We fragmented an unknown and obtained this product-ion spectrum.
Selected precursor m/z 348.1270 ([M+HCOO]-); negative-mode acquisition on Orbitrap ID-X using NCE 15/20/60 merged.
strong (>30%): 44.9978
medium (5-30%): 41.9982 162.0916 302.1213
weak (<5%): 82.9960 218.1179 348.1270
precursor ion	C18H22NO4S-
neutral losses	CH2O2 (formic acid from the adduct) to 302.1213
diagnostic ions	41.9982 = cyanate
formula	C17H21NO2S
smiles	CCC(C(=O)NCCC(O)c1cccs1)c1ccccc1
